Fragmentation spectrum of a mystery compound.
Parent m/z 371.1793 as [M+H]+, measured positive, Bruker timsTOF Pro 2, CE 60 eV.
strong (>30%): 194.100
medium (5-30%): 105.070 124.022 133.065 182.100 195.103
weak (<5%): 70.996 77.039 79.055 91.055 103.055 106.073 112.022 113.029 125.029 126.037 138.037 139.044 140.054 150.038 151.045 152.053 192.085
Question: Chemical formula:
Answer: C21H26N2O2S
Question: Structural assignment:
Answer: O=C(NCCc1nc(C2CCCCC2)cs1)C1CCOc2ccccc21
